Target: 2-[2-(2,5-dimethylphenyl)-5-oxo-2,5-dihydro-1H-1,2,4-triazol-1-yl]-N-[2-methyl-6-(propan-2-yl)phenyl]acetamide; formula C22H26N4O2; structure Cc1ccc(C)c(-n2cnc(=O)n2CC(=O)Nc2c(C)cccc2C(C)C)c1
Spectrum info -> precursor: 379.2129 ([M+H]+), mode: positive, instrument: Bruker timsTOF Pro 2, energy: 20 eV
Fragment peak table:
149.108: 2%
172.113: 15%
175.087: 2%
190.098: 8%
202.098: 38%
230.093: 49%
337.166: 13%
379.213: 100%
Ion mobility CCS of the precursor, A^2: 201.4
